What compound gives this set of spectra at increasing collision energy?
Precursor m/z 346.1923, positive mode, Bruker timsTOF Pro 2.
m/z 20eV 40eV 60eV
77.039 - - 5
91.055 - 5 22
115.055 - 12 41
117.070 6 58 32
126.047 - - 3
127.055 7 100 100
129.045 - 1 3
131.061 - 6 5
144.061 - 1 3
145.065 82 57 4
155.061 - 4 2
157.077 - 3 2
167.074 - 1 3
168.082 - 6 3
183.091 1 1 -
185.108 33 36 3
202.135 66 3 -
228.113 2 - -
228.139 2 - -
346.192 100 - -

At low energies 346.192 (C22H24N3O+) dominates the spectrum; 127.055 (C10H7+) does so at high energies.
1. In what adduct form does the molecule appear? [M+H]+
2. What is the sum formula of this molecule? C22H23N3O
3. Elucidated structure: N#Cc1ccccc1N1CCC(NC(=O)C2CC2c2ccccc2)CC1
4. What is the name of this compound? N-[1-(2-cyanophenyl)piperidin-4-yl]-2-phenylcyclopropane-1-carboxamide
